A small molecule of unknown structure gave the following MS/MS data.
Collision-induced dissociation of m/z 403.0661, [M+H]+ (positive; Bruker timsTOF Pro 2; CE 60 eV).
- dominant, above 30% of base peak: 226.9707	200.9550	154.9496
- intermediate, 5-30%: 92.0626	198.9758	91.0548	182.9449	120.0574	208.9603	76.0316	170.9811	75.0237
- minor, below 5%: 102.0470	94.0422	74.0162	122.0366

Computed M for [M+H]+: 403.0661 - 1.0073 = 402.0588
The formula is C19H19BrN2O3 (+2.3 ppm, RDBE 11).
Fragment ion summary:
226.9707 C9H8BrO2+, loss of C10H12N2O
208.9603 C9H6BrO+, loss of C10H14N2O2
200.9550 C7H6BrO2+, loss of C12H14N2O
198.9758 C8H8BrO+, loss of C11H12N2O2
182.9449 C7H4BrO+, loss of C12H16N2O2
154.9496 C6H4Br+, loss of C13H16N2O3
120.0574 C8H8O+, loss of C11H12BrN2O2
92.0626 C7H8+, loss of C12H12BrN2O3
91.0548 C7H7+, loss of C12H13BrN2O3; benzyl/tropylium
It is 5-[(7-bromo-2,3-dihydro-1,4-benzodioxin-6-yl)methyl]-1-methyl-2,3,4,5-tetrahydro-1H-1,5-benzodiazepin-2-one, C19H19BrN2O3; SMILES string CN1C(=O)CCN(Cc2cc3c(cc2Br)OCCO3)c2ccccc21.
